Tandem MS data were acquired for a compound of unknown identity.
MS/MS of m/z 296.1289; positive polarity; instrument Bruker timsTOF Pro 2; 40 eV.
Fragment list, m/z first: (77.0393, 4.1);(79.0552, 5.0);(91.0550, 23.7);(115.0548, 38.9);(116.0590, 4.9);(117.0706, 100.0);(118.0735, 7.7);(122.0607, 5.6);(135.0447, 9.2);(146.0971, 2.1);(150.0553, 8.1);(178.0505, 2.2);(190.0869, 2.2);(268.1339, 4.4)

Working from [M+H]+: M = 296.1289 - 1.0073 = 295.1216 Da.
We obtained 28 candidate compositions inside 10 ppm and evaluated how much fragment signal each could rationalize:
C15H18FNO4 -1.2 ppm, 90%
C18H17NO3 +2.6 ppm, 92%
C12H18N5O2P +6.1 ppm, 93%
C15H21NO3S -8.8 ppm, 90%
Fragment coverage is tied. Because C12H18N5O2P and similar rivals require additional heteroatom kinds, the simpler C18H17NO3 is chosen (+2.6 ppm; RDBE 11).
Interpretation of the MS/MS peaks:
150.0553 C8H8NO2+, loss of C10H10O
135.0447 C8H7O2+, loss of C10H11NO
122.0607 C7H8NO+, loss of C11H10O2
117.0706 C9H9+, loss of C9H9NO3
115.0548 C9H7+, loss of C9H11NO3
91.0550 C7H7+, loss of C11H11NO3
79.0552 C6H7+, loss of C12H11NO3
Rough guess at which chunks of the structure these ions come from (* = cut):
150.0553 *Nc1ccc(C(=O)O)c(C)c1
135.0447 *c1ccc(C(=O)O)c(C)c1
117.0706 *C1(c2ccccc2)CC1
115.0548 *C1(c2ccccc2)CC1
The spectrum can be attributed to 2-methyl-4-(1-phenylcyclopropaneamido)benzoic acid, C18H17NO3, Cc1cc(NC(=O)C2(c3ccccc3)CC2)ccc1C(=O)O.
